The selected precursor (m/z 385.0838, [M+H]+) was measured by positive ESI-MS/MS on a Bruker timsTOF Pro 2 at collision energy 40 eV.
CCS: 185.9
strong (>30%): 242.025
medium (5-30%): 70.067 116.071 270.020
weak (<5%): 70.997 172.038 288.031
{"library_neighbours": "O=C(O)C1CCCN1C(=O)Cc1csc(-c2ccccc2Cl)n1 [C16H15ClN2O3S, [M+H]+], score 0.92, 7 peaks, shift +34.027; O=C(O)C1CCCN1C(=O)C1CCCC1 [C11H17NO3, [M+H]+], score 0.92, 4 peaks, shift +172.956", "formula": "C17H15F3N2O3S", "diagnostic_ions": "70.067 = pyrrolinium (proline/pyrrolidine immonium)", "rdbe": "10", "smiles": "O=C(O)C1CCCN1C(=O)Cc1csc(-c2cccc(C(F)(F)F)c2)n1"}
